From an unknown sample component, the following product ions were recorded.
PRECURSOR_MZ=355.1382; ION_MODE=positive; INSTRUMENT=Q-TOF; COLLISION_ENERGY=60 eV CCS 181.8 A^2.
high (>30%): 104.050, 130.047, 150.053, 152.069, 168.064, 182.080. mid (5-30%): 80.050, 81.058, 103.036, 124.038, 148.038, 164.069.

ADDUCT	[M+H]+
FORMULA	C16H17F3N4O2
SMILES	OC1(C(F)(F)F)CCCN(C(=O)Cn2cnc(-c3ccccc3)n2)C1
NAME	1-[3-hydroxy-3-(trifluoromethyl)piperidin-1-yl]-2-(3-phenyl-1H-1,2,4-triazol-1-yl)ethan-1-one
